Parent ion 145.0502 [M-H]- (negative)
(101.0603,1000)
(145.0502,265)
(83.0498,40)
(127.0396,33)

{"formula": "C6H10O4", "fragments": "127.0396 C6H7O3-, 101.0603 C5H9O2-, 83.0498 C5H7O-", "class": "Fatty acids and conjugates", "smiles": "C(=O)(O)CC(C)CC(=O)O", "name": "3-METHYLGLUTARIC ACID", "instrument": "Orbitrap ID-X", "collision_energy": "NCE 20"}
